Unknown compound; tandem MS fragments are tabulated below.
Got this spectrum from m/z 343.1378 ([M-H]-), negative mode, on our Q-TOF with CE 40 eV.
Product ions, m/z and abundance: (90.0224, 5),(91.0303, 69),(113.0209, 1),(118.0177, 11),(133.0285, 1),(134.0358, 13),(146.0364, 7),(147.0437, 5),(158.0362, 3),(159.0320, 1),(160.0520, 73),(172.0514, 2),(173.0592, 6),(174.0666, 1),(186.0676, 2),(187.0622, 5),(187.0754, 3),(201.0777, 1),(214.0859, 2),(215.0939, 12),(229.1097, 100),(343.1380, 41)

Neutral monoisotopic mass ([M-H]-): 343.1378 + 1.0073 = 344.1451 Da
Elemental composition C18H18F2N4O (+0.6 ppm, RDBE 11), picked from 66 formulas within 10 ppm.
Main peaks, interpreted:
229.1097 C12H13N4O-, loss of C6H4F2
215.0939 C11H11N4O-, loss of C7H6F2
187.0622 C9H7N4O-, loss of C9H10F2
173.0592 C9H7N3O-, loss of C9H10F2N
160.0520 C8H6N3O-, loss of C10H11F2N
146.0364 C7H4N3O-, loss of C11H13F2N
134.0358 C6H4N3O-, loss of C12H13F2N
118.0177 C6H2N2O-, loss of C12H15F2N2
91.0303 C5H3N2-, loss of C13H14F2N2O
Matched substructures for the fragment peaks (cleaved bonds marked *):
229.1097 *CN1CCCC(NC(=O)c2cc(C#N)c[nH]2)C1
215.0939 *N1CCCC(NC(=O)c2cc(C#N)c[nH]2)C1
146.0364 *C(*)NC(=O)c1cc(C#N)c[nH]1
134.0358 *NC(=O)c1cc(C#N)c[nH]1
Answer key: 4-cyano-N-{1-[(2,6-difluorophenyl)methyl]piperidin-3-yl}-1H-pyrrole-2-carboxamide (C18H18F2N4O); SMILES N#Cc1c[nH]c(C(=O)NC2CCCN(Cc3c(F)cccc3F)C2)c1
